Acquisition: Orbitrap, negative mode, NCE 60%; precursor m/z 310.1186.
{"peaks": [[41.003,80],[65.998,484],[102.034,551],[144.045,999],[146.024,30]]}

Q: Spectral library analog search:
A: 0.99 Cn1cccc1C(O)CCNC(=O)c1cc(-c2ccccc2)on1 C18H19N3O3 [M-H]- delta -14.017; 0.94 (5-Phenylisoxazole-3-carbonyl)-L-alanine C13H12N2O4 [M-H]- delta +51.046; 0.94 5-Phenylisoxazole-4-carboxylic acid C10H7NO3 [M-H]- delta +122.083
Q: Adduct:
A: [M-H]-
Q: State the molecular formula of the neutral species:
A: C17H17N3O3
Q: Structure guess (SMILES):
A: c1(-c2ccccc2)cc(CNC(=O)Cc2c(C)noc2C)no1
